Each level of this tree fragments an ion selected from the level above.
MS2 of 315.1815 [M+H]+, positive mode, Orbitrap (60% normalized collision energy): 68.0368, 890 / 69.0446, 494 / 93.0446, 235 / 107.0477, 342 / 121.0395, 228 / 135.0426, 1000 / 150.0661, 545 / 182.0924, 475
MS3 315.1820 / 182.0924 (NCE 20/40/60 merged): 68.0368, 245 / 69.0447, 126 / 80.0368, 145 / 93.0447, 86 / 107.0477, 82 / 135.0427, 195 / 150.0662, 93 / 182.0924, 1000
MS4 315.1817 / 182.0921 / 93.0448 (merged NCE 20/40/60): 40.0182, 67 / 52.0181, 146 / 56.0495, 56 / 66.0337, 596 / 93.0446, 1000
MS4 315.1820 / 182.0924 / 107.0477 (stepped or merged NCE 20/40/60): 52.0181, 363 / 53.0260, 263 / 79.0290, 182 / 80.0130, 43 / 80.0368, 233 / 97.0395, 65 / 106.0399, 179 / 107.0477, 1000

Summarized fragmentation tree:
C17H23N4O2+, minus C9H11N gives C8H12N3O2+, minus C3H7NO2 gives C5H5N2+
C17H23N4O2+, minus C9H11N gives C8H12N3O2+, minus C3H7O2 gives C5H5N3+
- Deduce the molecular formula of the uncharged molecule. C17H22N4O2
- Structure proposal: COCc1nc(OC)cc(N2CC(C)(C)C2c2cccnc2)n1
